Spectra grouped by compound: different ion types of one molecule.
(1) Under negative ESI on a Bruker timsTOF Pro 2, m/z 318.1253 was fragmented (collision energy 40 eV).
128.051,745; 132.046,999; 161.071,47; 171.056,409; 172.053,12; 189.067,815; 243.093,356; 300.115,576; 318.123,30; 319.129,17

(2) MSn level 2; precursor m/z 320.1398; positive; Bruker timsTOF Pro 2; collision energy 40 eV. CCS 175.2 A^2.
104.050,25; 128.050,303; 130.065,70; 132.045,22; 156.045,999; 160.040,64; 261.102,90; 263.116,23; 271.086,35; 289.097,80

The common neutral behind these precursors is 319.1326 from 318.1253 as [M-H]-, 319.1325 from 320.1398 as [M+H]+.
What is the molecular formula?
C19H17N3O2
Main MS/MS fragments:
from the [M+H]+ precursor, 289.097 C18H13N2O2+, 261.102 C17H13N2O+, 156.045 C10H6NO+, 130.065 C9H8N+, 128.050 C9H6N+
Resolved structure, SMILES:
CNC(=O)c1cccc(NC(=O)c2ccc3ncccc3c2)c1C
